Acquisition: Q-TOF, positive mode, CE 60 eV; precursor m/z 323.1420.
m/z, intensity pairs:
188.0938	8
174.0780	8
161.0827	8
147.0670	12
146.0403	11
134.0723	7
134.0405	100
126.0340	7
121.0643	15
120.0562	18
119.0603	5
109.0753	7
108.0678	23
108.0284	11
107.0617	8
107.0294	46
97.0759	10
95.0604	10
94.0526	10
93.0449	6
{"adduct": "[M+H]+", "formula": "C17H15FN6", "smiles": "Cc1cc(C)n(-c2cncc(NCc3ccc(C#N)cc3F)n2)n1"}
